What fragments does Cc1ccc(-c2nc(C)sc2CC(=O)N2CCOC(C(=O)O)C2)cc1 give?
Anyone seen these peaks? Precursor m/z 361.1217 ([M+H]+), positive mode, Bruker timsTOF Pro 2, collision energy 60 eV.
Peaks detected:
	86.061/26
	91.055/30
	115.055/45
	117.071/97
	118.078/39
	128.063/289
	144.081/108
	145.066/38
	147.027/100
	160.035/38
	161.043/999
	189.037/23
	202.069/284
Ion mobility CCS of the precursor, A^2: 186.2
